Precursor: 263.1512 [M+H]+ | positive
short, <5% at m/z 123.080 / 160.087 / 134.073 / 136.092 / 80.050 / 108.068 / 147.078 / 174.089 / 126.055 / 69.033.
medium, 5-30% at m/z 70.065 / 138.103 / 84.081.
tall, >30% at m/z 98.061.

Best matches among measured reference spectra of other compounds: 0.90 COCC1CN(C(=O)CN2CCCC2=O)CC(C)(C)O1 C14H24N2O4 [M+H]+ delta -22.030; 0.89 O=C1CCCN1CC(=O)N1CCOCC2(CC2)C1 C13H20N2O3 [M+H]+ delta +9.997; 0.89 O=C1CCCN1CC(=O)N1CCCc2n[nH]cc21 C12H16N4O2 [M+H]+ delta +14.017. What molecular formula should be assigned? C13H18N4O2. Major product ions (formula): 138.103 C7H12N3+; 98.061 C5H8NO+; 70.065 C4H8N+. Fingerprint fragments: 70.065 = pyrrolinium (proline/pyrrolidine immonium). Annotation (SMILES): CN(C)c1ncccc1NC(=O)CN1CCCC1=O. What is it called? N-[2-(dimethylamino)pyridin-3-yl]-2-(2-oxopyrrolidin-1-yl)acetamide. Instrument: Bruker timsTOF Pro 2. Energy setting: 40 eV. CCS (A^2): 156.4.
